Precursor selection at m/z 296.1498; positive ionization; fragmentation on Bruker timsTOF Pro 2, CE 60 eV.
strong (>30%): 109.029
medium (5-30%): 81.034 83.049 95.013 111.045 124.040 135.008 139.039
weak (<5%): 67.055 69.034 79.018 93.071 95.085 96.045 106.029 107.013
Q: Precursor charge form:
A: [M+H]+
Q: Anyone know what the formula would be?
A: C15H21NO5
Q: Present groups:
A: ester, amide, alcohol, methoxy, furan
Q: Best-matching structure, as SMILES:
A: COC(=O)Cc1occc1C(=O)NC1CCCCC1CO
